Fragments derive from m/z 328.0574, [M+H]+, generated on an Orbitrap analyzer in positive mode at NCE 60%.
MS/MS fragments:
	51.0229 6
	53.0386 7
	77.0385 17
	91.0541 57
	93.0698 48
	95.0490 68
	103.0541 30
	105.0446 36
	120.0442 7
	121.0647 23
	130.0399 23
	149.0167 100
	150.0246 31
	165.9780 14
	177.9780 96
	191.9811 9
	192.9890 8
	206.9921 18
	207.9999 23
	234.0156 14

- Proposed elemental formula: C16H13N3OS2
- Which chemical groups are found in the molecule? thioether, benzene ring, thiazole
- Substance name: 3-[(2-phenoxyethyl)sulfanyl]-7-thia-2,4,5-triazatricyclo[6.4.0.0,2,6]dodeca-1(12),3,5,8,10-pentaene
- Elucidated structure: c1ccc(OCCSc2nnc3sc4ccccc4n23)cc1
